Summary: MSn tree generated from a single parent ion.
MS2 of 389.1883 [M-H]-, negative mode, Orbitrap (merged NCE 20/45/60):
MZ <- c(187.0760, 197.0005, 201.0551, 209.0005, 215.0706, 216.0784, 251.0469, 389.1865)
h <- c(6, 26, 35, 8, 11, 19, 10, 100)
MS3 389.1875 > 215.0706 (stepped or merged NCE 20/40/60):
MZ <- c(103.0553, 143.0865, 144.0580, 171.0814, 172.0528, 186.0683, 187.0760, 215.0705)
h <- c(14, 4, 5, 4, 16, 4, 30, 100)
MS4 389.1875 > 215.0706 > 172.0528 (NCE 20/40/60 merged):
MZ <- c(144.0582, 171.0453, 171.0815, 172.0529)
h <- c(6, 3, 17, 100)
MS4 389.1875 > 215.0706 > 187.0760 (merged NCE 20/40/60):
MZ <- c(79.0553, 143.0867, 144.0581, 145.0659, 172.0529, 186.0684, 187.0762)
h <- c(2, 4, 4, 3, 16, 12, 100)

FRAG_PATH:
C23H30ClO3- -(C10H19Cl)-> C13H11O3- -(C2H3O)-> C11H8O2-
C23H30ClO3- -(C10H19Cl)-> C13H11O3- -(CO)-> C12H11O2-
Question: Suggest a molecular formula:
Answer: C23H31ClO3
Question: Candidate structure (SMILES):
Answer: CC(=CCc1c(O)c(Cl)c(C)c(C=O)c1O)CCC=C(C)CCC=C(C)C
Question: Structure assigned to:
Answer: Ilicicolin A
